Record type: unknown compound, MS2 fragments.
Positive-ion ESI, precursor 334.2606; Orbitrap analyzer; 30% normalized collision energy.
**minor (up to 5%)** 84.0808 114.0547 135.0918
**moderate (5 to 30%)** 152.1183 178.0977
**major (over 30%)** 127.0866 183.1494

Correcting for [M+H]+, the parent compound comes out at 334.2606 - 1.0073 = 333.2533 Da.
Within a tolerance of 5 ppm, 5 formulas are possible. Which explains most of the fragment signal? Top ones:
C18H31N5O +1.4 ppm, 99%
C15H32FN5O2 -2.0 ppm, 74%
C16H36N3O2P -3.6 ppm, 74%
Result: C18H31N5O explains the most MS/MS signal at +1.4 ppm, RDBE 6.
Peak-by-peak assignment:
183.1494 C10H19N2O+, loss of C8H13N3
178.0977 C9H12N3O+, loss of C9H20N2
152.1183 C8H14N3+, loss of C10H18N2O
135.0918 C8H11N2+, loss of C10H21N3O
127.0866 C6H11N2O+, loss of C12H21N3
Fragment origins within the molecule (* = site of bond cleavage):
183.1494 *C(=O)NC1CCN(C(C)(C)C)CC1
178.0977 *C(=O)NCc1cccc(N(C)C)n1
152.1183 *NCc1cccc(N(C)C)n1
135.0918 *Cc1cccc(N(C)C)n1
Best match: CN(C)c1cccc(CNC(=O)NC2CCN(C(C)(C)C)CC2)n1 [C18H31N5O]
